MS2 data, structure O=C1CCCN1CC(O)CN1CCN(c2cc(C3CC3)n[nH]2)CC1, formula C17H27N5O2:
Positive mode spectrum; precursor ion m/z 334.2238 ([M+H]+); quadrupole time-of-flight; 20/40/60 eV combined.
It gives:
69.034 (2), 70.065 (8), 86.060 (3), 96.081 (3), 98.060 (40), 134.072 (3), 142.087 (53), 150.103 (4), 162.103 (4), 175.098 (4), 190.122 (7), 216.138 (2), 231.161 (17), 316.214 (6), 334.224 (100)
